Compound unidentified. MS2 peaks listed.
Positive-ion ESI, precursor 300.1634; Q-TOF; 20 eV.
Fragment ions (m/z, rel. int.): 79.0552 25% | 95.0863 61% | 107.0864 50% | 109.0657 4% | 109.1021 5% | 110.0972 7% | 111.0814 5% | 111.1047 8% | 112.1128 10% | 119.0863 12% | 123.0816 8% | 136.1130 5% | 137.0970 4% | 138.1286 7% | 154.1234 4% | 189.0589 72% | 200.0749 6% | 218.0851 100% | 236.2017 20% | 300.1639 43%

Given [M+H]+, one obtains M = 300.1634 - 1.0073 = 299.1561 Da.
With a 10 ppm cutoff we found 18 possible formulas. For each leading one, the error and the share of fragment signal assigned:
C13H19F2N5O +1.2 ppm, 71%
C15H25NO3S +2.0 ppm, 100%
C16H18FN5 +5.0 ppm, 89%
C9H26N5O2PS +5.5 ppm, 72%
C8H22FN7O2S +7.2 ppm, 78%
m/z 123.0816 cannot arise from C16H18FN5, but from C15H25NO3S it is readily C8H11O+.
Fragment-based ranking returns C15H25NO3S; error = +2.0 ppm, RDBE = 4.
With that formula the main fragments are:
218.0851 C9H16NO3S+, loss of C6H10
189.0589 C8H13O3S+, loss of C7H13N
123.0816 C8H11O+, loss of C7H15NO2S
112.1128 C7H14N+, loss of C8H12O3S
107.0864 C8H11+, loss of C7H15NO3S
95.0863 C7H11+, loss of C8H15NO3S
79.0552 C6H7+, loss of C9H19NO3S
Possible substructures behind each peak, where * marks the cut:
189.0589 *S(=O)(=O)CC1CCC2(CCC2)O1
123.0816 *CC1CCC2(CCC2)O1
112.1128 *N1CCC(C)=C(C)C1
95.0863 *CCC(C)=C(C)C*
Verdict: 4,5-dimethyl-1-({5-oxaspiro[3.4]octan-6-yl}methanesulfonyl)-1,2,3,6-tetrahydropyridine, formula C15H25NO3S, SMILES CC1=C(C)CN(S(=O)(=O)CC2CCC3(CCC3)O2)CC1.
